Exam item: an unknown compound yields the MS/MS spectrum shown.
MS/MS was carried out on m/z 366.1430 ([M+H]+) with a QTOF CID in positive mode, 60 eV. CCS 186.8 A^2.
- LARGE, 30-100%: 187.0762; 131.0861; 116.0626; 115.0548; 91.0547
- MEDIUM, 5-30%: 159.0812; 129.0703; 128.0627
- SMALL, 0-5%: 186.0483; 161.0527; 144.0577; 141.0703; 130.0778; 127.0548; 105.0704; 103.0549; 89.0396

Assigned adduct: [M+H]+. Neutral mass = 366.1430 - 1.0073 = 365.1357 Da.
Mass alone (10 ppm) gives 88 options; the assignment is C18H18F3N3O2, error +1.7 ppm, RDBE 10.
Main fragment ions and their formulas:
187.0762 C12H11O2+, loss of C6H8F3N3
129.0703 C10H9+, loss of C8H10F3N3O2
Fragment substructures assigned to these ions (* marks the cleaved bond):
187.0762 *C(=O)c1oc2c(C)ccc(C)c2c1C
With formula C18H18F3N3O2, the structure that explains the spectrum is Cc1c(C(F)(F)F)nn(C)c1NC(=O)c1oc2c(C)ccc(C)c2c1C.
